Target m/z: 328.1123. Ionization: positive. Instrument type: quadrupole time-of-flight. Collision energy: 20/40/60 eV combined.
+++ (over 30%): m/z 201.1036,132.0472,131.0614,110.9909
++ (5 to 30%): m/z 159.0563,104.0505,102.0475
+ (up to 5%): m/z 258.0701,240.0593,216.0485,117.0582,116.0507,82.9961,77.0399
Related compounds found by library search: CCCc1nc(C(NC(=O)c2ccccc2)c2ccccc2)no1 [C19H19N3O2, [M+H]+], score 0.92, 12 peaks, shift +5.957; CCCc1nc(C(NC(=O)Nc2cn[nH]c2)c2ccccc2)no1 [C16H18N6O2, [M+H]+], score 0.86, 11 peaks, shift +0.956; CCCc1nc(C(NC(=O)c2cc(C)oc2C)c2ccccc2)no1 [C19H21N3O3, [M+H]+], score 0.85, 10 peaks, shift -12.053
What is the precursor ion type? [M+H]+
So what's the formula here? C17H17N3O2S
Any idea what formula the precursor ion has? C17H18N3O2S+
Annotated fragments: 201.1036 C12H13N2O+, 131.0614 C8H7N2+, 110.9909 C5H3OS+
Mass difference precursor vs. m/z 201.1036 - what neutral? C5H5NOS
What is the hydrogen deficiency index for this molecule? 11
SMILES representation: c1ccccc1C(NC(=O)c1ccsc1)c1noc(CCC)n1
Name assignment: N-[phenyl(5-propyl-1,2,4-oxadiazol-3-yl)methyl]thiophene-3-carboxamide
